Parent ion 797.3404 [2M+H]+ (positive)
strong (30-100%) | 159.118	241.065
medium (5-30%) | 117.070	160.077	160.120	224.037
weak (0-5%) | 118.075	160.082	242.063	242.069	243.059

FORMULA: C22H26N2O3S
FRAGMENTS: 224.037 C10H10NO3S+, 160.077 C10H10NO+, 159.118 C12H15+, 117.070 C9H9+
RDBE: 11
GROUPS: amide; sulfonamide; benzene ring
SMILES: CC(C)c1ccc2c(c1)C(NC(=O)c1cc3c(c(S(N)(=O)=O)c1)CCC3)CC2
INSTRUMENT: Bruker timsTOF Pro 2
COLLISION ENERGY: 60 eV
CCS: 285.1
